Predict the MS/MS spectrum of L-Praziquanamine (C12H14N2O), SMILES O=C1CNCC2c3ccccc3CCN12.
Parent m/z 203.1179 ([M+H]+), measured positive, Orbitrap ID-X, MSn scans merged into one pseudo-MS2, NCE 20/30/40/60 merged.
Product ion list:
peaks <- data.frame(mz = c(105.0699, 117.0573, 130.0651, 132.0808, 144.0808, 174.0916, 175.1233, 203.1184),
  intensity = c(21, 28, 14, 100, 15, 37, 50, 65))
